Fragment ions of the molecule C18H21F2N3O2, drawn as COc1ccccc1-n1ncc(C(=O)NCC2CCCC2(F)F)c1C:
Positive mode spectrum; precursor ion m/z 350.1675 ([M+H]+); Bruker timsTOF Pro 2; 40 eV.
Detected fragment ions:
(77.039; 4.8) C6H5+;(79.055; 6.5) C6H7+;
(99.061; 10.4) C6H8F+;(133.053; 4.6);
(148.076; 89.5);(172.066; 5.0);
(173.071; 6.0) C10H9N2O+;(174.079; 37.1) C10H10N2O+;
(175.073; 8.1);(189.103; 85.3) C11H13N2O+;
(200.058; 29.7) C11H8N2O2+;(201.065; 16.5) C11H9N2O2+;
(215.082; 100.0) C12H11N2O2+;(244.108; 6.6) C13H14N3O2+;
(330.161; 11.4) C18H21FN3O2+;(350.168; 22.7) C18H22F2N3O2+
CCS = 185.4
